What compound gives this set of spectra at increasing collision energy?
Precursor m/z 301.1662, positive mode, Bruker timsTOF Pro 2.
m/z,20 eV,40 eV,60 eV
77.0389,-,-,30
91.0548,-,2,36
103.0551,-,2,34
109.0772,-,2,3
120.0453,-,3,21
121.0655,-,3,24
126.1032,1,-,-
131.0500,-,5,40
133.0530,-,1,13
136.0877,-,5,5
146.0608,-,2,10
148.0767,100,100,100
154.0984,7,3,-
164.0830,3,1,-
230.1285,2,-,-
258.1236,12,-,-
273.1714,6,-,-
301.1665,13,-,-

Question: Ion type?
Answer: [M+H]+
Question: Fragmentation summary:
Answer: 258.1236 C14H16N3O2+; 148.0767 C9H10NO+; 146.0608 C9H8NO+; 133.0530 C6H5N4+; 131.0500 C9H7O+; 121.0655 C8H9O+; 120.0453 C7H6NO+; 103.0551 C8H7+
Question: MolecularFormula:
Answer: C16H20N4O2
Question: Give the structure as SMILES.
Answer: CCN(C(=O)C1NCCOc2ccccc21)c1cnn(C)c1
Question: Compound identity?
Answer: N-ethyl-N-(1-methyl-1H-pyrazol-4-yl)-2,3,4,5-tetrahydro-1,4-benzoxazepine-5-carboxamide
